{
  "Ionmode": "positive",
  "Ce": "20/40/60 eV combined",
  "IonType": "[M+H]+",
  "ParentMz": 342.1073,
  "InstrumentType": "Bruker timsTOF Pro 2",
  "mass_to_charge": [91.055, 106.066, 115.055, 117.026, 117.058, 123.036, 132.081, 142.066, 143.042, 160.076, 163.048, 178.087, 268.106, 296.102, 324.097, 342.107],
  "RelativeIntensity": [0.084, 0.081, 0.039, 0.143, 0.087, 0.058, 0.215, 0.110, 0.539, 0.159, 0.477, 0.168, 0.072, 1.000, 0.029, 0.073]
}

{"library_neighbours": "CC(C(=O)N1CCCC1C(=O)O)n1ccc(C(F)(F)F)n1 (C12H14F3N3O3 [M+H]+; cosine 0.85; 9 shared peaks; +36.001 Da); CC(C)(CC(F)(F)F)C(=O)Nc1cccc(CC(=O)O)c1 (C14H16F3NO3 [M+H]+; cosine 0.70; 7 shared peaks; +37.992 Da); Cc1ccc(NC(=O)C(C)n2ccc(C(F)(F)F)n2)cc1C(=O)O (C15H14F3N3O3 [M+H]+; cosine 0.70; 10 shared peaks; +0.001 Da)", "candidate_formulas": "C11H16N7O4P (-0.3 ppm), C10H12FN9O4 (+1.2 ppm), C15H14F3N3O3 (+3.8 ppm), C12H19Cl2F2N5 (+4.3 ppm), C18H11N7O (-7.3 ppm); 78 CHNOPSFCl formulas within 10 ppm", "formula": "C15H14F3N3O3", "fragments": "296.102 C14H13F3N3O+, 178.087 C10H12NO2+, 163.048 C6H6F3N2+, 143.042 C6H5F2N2+, 132.081 C9H10N+", "neutral_losses": "CH2O2 (formic acid (or H2O + CO)) to 296.102", "smiles": "CC(C(=O)Nc1cccc(CC(=O)O)c1)n1ccc(C(F)(F)F)n1"}
